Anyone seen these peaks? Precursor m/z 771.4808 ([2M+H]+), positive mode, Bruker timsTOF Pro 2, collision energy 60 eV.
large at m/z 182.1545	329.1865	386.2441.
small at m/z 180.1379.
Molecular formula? C22H31N3O3. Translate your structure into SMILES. O=C(CN1CCCC(CC2CCOC2)C1)Nc1cccc(C(=O)NC2CC2)c1.
